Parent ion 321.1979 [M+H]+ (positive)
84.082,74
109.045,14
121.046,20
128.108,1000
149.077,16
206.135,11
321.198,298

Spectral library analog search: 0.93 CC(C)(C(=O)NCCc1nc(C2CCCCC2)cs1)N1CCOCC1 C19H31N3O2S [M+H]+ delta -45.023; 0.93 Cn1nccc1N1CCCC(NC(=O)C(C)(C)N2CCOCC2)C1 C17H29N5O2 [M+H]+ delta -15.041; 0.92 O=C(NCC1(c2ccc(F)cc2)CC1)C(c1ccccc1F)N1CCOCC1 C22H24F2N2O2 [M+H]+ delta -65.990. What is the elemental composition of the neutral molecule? C18H25FN2O2. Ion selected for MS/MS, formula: C18H26FN2O2+. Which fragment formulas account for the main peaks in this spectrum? 128.108 C7H14NO+; 84.082 C5H10N+. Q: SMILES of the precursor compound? CC(C)(C(=O)NCC1(c2ccc(F)cc2)CC1)N1CCOCC1. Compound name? N-{[1-(4-fluorophenyl)cyclopropyl]methyl}-2-methyl-2-(morpholin-4-yl)propanamide. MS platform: Bruker timsTOF Pro 2. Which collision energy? stepped 20/40/60 eV. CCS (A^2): 172.8.
